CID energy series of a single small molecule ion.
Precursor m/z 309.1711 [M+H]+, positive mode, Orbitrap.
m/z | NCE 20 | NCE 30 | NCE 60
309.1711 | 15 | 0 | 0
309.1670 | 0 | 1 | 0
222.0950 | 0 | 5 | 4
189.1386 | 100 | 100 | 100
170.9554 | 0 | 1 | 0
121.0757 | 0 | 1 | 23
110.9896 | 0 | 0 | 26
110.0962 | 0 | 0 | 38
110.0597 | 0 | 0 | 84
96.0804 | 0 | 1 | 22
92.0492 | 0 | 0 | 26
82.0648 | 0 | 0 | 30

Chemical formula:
C18H20N4O
Give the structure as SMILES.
N#Cc1ccnc(OCC2CCN(Cc3cccnc3)CC2)c1
